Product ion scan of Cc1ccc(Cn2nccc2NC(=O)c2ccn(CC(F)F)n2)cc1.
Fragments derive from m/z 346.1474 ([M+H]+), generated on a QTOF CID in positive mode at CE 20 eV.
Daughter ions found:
m/z       height    annotation
105.071   100
346.148   28        C17H18F2N5O+
328.138   7         C17H16F2N5+
159.037   6         C6H5F2N2O+
242.085   4         C9H10F2N5O+
254.085   4         C10H10F2N5O+
Ion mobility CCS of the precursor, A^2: 185.1
